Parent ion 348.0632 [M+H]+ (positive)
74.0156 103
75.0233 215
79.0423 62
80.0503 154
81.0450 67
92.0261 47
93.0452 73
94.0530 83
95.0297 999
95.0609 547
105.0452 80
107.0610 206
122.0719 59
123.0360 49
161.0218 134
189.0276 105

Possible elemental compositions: C13H12F3N3O3S (+2.2 ppm), C10H10F5N3O5 (+5.4 ppm), C10H19ClFN3O3S2 (+5.4 ppm); 111 CHNOPSFCl formulas within 10 ppm
Formula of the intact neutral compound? C13H12F3N3O3S
Annotated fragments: 161.0218 C7H4F3O+, 105.0452 C6H5N2+, 95.0609 C5H7N2+, 94.0530 C5H6N2+, 75.0233 C6H3+
Substructures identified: sulfonamide; benzene ring; pyrazole; trifluoromethyl
Elucidated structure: O=S(=O)(c1ccc(OC(F)(F)F)cc1)N1CC(c2cc[nH]n2)C1
MS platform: Bruker timsTOF Pro 2
Energy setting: 60 eV
Collision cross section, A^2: 176.1
